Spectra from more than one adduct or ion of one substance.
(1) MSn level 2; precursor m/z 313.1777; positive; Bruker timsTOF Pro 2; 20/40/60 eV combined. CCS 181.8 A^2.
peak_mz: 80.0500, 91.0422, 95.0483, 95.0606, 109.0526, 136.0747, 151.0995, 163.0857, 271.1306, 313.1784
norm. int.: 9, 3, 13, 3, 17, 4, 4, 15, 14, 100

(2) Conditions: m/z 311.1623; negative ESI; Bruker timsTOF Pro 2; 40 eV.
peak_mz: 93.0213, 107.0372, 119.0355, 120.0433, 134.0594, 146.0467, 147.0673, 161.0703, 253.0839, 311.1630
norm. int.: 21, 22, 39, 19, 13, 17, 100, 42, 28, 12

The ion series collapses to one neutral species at 312.1704 from 313.1777 as [M+H]+; 312.1696 from 311.1623 as [M-H]-.
1. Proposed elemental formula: C16H20N6O
2. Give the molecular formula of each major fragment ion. from the [M-H]- precursor, 253.0839 C12H9N6O-, 147.0673 C7H7N4-, 146.0467 C6H4N5-, 134.0594 C8H8NO-
3. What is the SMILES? CCCOc1cc(CNc2c(C)c(C)nc3ncnn23)ccn1
